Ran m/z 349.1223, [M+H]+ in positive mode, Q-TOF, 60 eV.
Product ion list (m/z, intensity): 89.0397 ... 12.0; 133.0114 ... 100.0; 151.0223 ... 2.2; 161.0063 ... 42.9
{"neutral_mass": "348.1144", "formula": "C17H20N2O4S", "fragments": "161.0063 C9H5OS+, 133.0114 C8H5S+", "smiles": "CN(CC(=O)O)CC1CN(C(=O)c2ccc3sccc3c2)CCO1"}
